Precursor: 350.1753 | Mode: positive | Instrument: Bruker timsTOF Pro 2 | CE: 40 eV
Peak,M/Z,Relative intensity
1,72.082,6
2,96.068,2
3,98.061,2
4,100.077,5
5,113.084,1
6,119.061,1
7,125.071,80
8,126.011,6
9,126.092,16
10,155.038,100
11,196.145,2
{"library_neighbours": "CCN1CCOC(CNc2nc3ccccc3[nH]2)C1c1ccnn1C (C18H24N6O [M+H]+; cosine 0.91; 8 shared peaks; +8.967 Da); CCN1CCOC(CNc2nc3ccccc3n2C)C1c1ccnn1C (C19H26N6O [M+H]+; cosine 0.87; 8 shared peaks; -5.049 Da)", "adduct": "[M+H]+", "formula": "C17H24ClN5O", "precursor_ion": "C17H25ClN5O+", "fragments": "155.038 C7H8ClN2+, 126.092 C7H12NO+, 126.011 C6H5ClN+, 125.071 C6H9N2O+, 100.077 C5H10NO+, 72.082 C4H10N+", "smiles": "CCN1CCOC(CNc2nccc(C)c2Cl)C1c1ccnn1C"}
